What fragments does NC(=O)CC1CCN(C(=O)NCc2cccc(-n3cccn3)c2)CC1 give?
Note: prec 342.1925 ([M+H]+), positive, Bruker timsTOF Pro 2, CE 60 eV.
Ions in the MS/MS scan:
Intense [30-100%] | 82.066
Moderate [5-30%] | 157.076 156.067 130.066 126.092 109.066 84.081 83.050 81.070 80.050 79.055
Faint [0-5%] | 108.082 103.055 89.039 83.087
Collision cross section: 175.1
